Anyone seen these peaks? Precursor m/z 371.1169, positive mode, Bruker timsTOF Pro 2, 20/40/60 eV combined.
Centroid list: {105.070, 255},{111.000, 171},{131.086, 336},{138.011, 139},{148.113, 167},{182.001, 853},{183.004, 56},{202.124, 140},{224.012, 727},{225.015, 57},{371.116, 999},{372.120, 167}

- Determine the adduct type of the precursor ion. [M+H]+
- So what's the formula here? C20H19ClN2O3
- Structure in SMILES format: O=C(CCn1c(=O)oc2cc(Cl)ccc21)N1CCCc2ccccc2C1
